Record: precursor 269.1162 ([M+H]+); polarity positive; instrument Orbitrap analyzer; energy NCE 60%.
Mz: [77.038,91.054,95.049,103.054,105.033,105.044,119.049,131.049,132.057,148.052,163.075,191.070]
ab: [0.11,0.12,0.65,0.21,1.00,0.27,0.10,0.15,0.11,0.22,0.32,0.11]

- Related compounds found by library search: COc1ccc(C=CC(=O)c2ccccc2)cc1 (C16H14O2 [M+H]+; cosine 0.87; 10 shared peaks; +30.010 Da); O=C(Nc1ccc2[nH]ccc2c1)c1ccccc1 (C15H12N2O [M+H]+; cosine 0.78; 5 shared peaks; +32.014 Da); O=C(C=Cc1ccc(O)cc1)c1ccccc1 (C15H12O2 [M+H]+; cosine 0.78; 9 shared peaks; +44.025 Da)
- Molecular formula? C17H16O3
- What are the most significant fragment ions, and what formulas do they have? 163.075 C10H11O2+, 148.052 C9H8O2+, 105.033 C7H5O+, 103.054 C8H7+, 95.049 C6H7O+
- Substructure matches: ketone; methoxy; benzene ring
- What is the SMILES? COc1ccc(C=CC(=O)c2ccccc2)cc1OC
- Annotated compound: 3,4-Dimethoxychalcone
